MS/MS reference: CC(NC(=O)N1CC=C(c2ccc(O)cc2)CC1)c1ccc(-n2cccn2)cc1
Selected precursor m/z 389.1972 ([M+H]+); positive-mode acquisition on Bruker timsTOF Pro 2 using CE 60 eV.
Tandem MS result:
171.092	100
169.076	7
156.070	21
155.061	7
154.066	4
145.077	7
145.067	5
144.081	53
143.073	14
141.071	5
130.066	31
129.059	7
127.055	23
118.066	4
117.070	18
117.057	9
116.063	4
115.055	13
103.055	21
77.039	9
CCS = 204.4
